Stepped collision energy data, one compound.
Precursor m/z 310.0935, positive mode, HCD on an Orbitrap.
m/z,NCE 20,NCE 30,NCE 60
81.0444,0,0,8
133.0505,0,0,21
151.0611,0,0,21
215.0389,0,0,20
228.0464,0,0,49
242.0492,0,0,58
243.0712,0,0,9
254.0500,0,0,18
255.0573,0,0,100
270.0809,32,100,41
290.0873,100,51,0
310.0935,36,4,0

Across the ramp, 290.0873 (C13H13FN5S+) is the base peak at the low end and 255.0573 (C12H9N5S+) at the high end.
ADDUCT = [M+H]+
FORMULA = C13H13F2N5S
NAME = 5-(difluoromethyl)-N-{6-ethylthieno[2,3-d]pyrimidin-4-yl}-1-methyl-1H-pyrazol-4-amine
SMILES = N(c1cnn(C)c1C(F)F)c1ncnc2sc(CC)cc12
